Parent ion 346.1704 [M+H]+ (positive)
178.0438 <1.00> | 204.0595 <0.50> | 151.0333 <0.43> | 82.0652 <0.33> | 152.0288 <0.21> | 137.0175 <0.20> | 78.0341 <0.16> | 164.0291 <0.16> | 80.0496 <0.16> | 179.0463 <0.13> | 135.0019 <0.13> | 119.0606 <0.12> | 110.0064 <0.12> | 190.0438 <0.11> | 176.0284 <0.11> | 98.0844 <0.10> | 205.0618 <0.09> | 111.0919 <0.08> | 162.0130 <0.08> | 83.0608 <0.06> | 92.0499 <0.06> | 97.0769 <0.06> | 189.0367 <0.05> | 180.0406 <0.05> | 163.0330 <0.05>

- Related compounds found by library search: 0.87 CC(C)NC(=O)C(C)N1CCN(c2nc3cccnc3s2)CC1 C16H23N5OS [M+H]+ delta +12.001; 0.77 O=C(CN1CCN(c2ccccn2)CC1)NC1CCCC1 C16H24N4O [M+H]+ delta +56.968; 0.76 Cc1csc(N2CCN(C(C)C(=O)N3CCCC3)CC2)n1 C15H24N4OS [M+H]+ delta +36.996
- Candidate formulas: C17H23N5OS (+2.3 ppm), C14H21F6N3 (-2.4 ppm), C16H27NO5S (+6.2 ppm), C11H28N3O7P (-9.7 ppm); 45 CHNOPSFCl formulas within 10 ppm
- what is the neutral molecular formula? C17H23N5OS
- Structure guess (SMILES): O=C(CN1CCN(c2nc3cccnc3s2)CC1)NCC1CCC1
- Which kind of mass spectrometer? Bruker timsTOF Pro 2
- Collision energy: 60 eV
- CCS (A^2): 193.1
